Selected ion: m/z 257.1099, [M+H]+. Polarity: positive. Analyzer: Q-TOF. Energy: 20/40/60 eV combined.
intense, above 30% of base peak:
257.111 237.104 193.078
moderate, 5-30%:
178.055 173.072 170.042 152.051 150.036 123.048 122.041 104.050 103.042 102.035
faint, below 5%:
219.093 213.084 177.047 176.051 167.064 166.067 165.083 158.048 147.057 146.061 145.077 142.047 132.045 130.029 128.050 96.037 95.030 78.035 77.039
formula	C12H14F2N2O2
smiles	CC(F)(F)c1ccc(C(=O)NC2CC(O)C2)cn1
